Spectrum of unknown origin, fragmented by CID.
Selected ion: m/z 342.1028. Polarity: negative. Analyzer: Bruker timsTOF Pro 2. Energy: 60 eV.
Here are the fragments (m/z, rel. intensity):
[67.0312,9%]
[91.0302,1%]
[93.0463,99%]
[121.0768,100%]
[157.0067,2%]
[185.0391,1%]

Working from [M-H]-: M = 342.1028 + 1.0073 = 343.1101 Da.
Of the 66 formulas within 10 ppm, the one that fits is C16H17N5O2S (-0.6 ppm, RDBE 11).
Formulas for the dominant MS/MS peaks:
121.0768 C7H9N2-, loss of C9H7N3O2S
93.0463 C5H5N2-, loss of C11H11N3O2S
67.0312 C3H3N2-, loss of C13H13N3O2S
Fragmentation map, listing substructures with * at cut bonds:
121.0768 *c1cnn(C2CCC2)c1
Hence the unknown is c1ccccc1-c1cc(NS(=O)(=O)c2cnn(C3CCC3)c2)[nH]n1, corresponding to C16H17N5O2S.
